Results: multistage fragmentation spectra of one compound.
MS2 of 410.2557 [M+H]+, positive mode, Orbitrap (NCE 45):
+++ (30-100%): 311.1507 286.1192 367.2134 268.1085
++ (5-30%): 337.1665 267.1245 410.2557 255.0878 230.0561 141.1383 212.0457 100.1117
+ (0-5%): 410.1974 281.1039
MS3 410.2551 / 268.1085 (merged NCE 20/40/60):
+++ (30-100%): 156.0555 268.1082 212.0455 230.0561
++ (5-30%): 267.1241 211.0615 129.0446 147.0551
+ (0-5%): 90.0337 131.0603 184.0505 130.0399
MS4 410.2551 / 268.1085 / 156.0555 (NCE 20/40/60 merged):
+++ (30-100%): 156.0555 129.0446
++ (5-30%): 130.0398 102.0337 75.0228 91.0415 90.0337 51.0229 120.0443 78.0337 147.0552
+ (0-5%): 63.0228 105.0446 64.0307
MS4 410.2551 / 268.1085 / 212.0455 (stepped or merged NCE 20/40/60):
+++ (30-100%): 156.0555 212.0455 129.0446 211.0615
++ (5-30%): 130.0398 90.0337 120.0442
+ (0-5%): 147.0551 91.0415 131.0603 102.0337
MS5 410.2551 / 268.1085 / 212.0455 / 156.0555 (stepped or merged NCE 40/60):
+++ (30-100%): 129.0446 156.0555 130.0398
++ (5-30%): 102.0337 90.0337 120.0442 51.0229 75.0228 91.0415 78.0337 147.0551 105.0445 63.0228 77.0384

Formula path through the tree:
C23H32N5O2+, minus C8H18N2 gives C15H14N3O2+, minus C6H8O2 gives C9H6N3+
C23H32N5O2+, minus C8H18N2 gives C15H14N3O2+, minus C4H8 gives C11H6N3O2+, minus C2O2 gives C9H6N3+
Question: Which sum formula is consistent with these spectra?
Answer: C23H31N5O2
Question: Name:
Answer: 5-(2-METHYLPROPYL)-2-[4-(2-METHYLPROPYL)PIPERAZINE-1-CARBONYL]-4H,5H-PYRAZOLO[1,5-A]QUINOXALIN-4-ONE
Question: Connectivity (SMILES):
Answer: CC(C)CN1CCN(C(=O)c2cc3c(=O)n(CC(C)C)c4ccccc4n3n2)CC1
